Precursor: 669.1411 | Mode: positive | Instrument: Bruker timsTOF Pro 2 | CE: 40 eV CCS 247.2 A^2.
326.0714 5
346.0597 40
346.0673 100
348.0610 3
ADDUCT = [2M+Na]+
NEUTRAL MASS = 323.0751
FORMULA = C11H15F2N3O4S
RDBE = 5
